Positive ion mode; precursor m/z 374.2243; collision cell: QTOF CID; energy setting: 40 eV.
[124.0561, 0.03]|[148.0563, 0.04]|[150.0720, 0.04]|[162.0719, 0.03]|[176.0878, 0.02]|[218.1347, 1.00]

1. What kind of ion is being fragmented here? [M+H]+
2. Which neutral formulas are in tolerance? C21H28FN3O2 (+1.3 ppm), C11H26F3N9O2 (+2.3 ppm), C21H31N3OS (-4.7 ppm); 45 CHNOPSFCl formulas within 10 ppm
3. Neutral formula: C21H28FN3O2
4. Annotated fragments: 218.1347 C14H17FN+; 150.0720 C9H9FN+; 148.0563 C9H7FN+
5. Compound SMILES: CC(C(=O)N1CCCC(C(N)=O)C1)N1CC2(CCCC2)c2c(F)cccc21
